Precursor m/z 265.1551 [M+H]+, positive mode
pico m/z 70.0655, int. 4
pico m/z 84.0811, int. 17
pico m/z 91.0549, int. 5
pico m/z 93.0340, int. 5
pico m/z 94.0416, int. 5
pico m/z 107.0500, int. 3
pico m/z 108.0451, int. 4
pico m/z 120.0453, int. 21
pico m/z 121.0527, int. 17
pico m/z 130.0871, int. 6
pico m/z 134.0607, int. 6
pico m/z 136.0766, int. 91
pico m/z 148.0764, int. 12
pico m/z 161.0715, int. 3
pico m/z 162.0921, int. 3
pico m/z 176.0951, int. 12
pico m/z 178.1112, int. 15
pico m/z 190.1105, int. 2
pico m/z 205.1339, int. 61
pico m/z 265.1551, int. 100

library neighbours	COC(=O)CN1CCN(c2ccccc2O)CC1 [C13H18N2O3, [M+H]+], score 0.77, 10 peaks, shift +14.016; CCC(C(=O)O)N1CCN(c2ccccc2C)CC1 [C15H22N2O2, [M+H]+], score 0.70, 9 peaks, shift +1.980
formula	C14H20N2O3
fragments	205.1339 C12H17N2O+; 136.0766 C8H10NO+; 121.0527 C7H7NO+; 120.0453 C7H6NO+; 84.0811 C5H10N+
smiles	COC(=O)C(C)N1CCN(c2ccc(O)cc2)CC1
instrument	Bruker timsTOF Pro 2
collision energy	20/40/60 eV combined
ccs	161.2
